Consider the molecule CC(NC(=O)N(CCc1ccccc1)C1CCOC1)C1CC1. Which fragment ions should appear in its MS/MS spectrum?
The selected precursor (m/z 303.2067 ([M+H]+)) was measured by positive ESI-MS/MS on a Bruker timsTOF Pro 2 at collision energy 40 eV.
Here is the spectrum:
77.0387:38 79.0545:51 103.0548:52 105.0705:999 164.1077:40 192.1383:41 235.1441:62
Ion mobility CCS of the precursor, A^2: 168.9
